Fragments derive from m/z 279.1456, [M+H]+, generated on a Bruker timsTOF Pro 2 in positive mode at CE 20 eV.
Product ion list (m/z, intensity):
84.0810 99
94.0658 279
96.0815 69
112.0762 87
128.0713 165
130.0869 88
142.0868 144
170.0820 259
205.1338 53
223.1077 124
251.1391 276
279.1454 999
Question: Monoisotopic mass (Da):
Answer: 278.1379
Question: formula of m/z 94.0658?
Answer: C6H8N+
Question: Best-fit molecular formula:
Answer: C13H18N4O3
Question: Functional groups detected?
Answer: carboxylic acid; amide; pyrrolidine
Question: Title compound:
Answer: 1-[2-(4-cyclopropyl-1H-1,2,3-triazol-1-yl)acetyl]-3-methylpyrrolidine-3-carboxylic acid
Question: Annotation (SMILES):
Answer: C1CC1c1cn(CC(=O)N2CCC(C)(C(=O)O)C2)nn1
